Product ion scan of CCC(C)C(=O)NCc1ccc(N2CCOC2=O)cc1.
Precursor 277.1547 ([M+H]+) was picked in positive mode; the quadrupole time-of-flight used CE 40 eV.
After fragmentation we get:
| m/e | Int. | Annotation |
| ---: | ---: | ---: |
| 79.0549 | 4 | C6H7+ |
| 90.0439 | 4 |  |
| 90.0483 | 3 | C7H6+ |
| 105.0679 | 5 |  |
| 117.0572 | 7 | C8H7N+ |
| 132.0814 | 100 | C9H10N+ |
| 176.0721 | 12 | C10H10NO2+ |
